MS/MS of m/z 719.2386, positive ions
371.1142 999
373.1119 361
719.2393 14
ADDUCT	[2M+Na]+
FORMULA	C18H21ClN2O3
INSTRUMENT	Bruker timsTOF Pro 2
COLLISION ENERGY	20 eV
CCS	265.4
